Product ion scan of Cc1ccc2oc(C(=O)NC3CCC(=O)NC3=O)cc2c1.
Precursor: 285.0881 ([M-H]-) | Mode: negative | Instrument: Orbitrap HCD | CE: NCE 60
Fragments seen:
mass	Abund
131.050	100
41.998	64
97.040	13
82.029	13
